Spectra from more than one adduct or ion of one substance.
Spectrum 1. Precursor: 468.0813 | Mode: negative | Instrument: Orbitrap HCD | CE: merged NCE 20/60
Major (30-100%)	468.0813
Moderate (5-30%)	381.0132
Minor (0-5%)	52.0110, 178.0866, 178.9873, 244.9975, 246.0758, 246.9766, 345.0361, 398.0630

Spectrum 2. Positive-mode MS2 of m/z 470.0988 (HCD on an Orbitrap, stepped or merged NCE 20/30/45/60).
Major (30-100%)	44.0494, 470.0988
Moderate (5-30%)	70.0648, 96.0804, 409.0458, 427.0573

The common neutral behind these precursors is 469.0886 from 468.0813 as [M-H]-; 469.0915 from 470.0988 as [M+H]+.
Composition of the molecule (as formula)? C22H19ClF3NO5. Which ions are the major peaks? from the [M+H]+ precursor, 427.0573 C20H15ClF3O5+, 409.0458 C20H13ClF3O4+, 96.0804 C6H10N+, 70.0648 C4H8N+, 44.0494 C2H6N+. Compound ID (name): Voruciclib. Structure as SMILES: CN1CCC(c2c(O)cc(O)c3c(=O)cc(-c4ccc(C(F)(F)F)cc4Cl)oc23)C1CO.
